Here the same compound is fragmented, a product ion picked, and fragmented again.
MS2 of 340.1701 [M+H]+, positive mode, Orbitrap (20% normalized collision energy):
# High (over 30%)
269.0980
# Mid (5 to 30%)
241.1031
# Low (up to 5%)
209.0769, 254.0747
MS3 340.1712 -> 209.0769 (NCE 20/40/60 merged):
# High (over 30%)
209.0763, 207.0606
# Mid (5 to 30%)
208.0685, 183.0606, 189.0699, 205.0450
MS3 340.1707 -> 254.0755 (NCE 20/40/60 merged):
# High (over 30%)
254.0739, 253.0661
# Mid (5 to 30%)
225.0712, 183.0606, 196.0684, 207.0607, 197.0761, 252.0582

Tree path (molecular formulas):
C21H23FNO2+ -(C6H13NO2)-> C15H10F+
C21H23FNO2+ -(C5H12N)-> C16H11FO2+
Formula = C21H22FNO2
Smiles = COc1ccc2c(c1)C(c1ccc(F)cc1)=C(CN1CCCC1)CO2
